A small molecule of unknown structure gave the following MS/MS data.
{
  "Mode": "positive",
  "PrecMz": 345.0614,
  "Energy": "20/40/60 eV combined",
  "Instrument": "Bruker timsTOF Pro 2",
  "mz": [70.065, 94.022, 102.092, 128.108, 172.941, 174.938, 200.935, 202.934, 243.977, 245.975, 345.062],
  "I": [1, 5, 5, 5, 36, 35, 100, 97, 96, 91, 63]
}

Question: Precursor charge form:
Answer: [M+H]+
Question: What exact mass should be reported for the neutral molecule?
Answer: 344.0536
Question: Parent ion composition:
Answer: C14H19BrFN2O2+
Question: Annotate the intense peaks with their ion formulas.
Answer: 243.977 C9H8BrFNO+; 200.935 C7H3BrFO+; 172.941 C6H3BrF+
Question: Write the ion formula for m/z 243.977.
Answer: C9H8BrFNO+
Question: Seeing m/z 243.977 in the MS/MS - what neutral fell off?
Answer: C5H11NO
Question: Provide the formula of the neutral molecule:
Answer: C14H18BrFN2O2
Question: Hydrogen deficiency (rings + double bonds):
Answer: 6
Question: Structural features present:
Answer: amide; tertiary amine; benzene ring; morpholine; aryl fluoride; aryl bromide
Question: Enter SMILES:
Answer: CC1COCCN1CCNC(=O)c1cccc(F)c1Br
